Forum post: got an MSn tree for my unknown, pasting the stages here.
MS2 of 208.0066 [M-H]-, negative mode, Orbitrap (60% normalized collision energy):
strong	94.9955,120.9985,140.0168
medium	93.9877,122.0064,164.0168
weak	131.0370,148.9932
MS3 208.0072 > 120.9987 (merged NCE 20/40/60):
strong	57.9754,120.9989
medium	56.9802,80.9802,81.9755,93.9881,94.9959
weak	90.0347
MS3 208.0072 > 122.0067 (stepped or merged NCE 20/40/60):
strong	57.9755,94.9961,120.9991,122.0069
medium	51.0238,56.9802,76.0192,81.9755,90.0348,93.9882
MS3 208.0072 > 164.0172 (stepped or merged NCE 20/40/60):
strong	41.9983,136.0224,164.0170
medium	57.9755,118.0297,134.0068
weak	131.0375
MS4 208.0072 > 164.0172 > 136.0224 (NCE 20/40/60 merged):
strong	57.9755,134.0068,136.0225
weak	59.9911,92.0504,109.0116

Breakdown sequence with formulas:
C9H6NO3S- -(C3H3O3)-> C6H3NS-
C9H6NO3S- -(C3H2O3)-> C6H4NS-
C9H6NO3S- -(CO2)-> C8H6NOS- -(CO)-> C7H6NS-
What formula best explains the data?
C9H7NO3S
Which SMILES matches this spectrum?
O=C1CSc2ccc(C(=O)O)cc2N1
